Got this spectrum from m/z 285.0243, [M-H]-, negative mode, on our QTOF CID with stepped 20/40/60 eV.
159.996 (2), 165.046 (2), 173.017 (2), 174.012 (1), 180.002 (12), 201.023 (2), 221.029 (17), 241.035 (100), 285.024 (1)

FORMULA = C12H9ClF2N2O2
FRAGMENTS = 241.035 C11H8ClF2N2-; 221.029 C11H7ClFN2-
SMILES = Cc1nn(-c2ccccc2Cl)c(C(F)F)c1C(=O)O
